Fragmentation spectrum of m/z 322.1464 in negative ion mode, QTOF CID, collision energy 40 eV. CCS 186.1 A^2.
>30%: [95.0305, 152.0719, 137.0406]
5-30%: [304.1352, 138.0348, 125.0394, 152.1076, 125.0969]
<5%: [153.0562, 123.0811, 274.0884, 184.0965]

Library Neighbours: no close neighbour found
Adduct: [M-H]-
Neutral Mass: 323.1533
Candidate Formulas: C17H22FNO4 (+1.2 ppm), C8H21F4N7S (+6.6 ppm), C15H30ClNS2 (+8.8 ppm); 31 CHNOPSFCl formulas within 10 ppm
Formula: C17H22FNO4
Fragments: 304.1352 C17H19FNO3-, 153.0562 C8H9O3-, 152.1076 C9H14NO-, 152.0719 C8H10NO2-, 137.0406 C8H6FO-, 125.0969 C8H13O-, 123.0811 C8H11O-, 95.0305 C6H4F-
Smiles: COc1ccc(F)cc1C(C)NC(=O)C1CCC(C(=O)O)CC1
